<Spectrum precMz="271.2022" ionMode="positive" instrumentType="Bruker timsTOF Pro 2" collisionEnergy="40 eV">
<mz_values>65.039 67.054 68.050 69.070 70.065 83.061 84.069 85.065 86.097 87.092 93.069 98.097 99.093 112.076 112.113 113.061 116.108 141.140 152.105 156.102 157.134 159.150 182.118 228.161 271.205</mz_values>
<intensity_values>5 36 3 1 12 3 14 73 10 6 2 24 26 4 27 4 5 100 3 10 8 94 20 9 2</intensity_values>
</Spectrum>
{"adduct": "[M+H]+", "neutral_mass": "270.1943", "formula": "C14H26N2O3", "smiles": "CCC(O)CN1CCN(C(=O)C2CCOCC2)CC1"}
